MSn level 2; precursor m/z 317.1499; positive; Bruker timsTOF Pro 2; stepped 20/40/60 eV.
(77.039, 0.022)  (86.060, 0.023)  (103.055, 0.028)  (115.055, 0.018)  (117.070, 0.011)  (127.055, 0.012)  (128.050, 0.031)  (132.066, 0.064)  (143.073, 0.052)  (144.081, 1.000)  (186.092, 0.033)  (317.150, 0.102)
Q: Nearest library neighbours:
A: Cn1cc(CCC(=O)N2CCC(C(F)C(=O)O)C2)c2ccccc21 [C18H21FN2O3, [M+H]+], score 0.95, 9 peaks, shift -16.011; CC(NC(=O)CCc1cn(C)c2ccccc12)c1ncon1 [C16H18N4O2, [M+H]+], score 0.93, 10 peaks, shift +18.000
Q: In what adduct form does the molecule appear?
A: [M+H]+
Q: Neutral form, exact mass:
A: 316.1423
Q: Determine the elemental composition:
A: C17H20N2O4
Q: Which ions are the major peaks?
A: 186.092 C12H12NO+, 144.081 C10H10N+, 143.073 C10H9N+, 132.066 C5H10NO3+, 128.050 C9H6N+
Q: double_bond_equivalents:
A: 9
Q: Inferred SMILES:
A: Cn1cc(CCC(=O)N2CCOC(C(=O)O)C2)c2ccccc21
